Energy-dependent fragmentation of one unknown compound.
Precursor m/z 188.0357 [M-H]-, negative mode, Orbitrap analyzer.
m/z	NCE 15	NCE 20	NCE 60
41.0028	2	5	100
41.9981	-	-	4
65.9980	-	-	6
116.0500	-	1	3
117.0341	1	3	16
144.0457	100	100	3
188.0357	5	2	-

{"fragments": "144.0457 C9H6NO-", "formula": "C10H7NO3", "smiles": "c1nc(-c2ccccc2)oc1C(=O)O"}
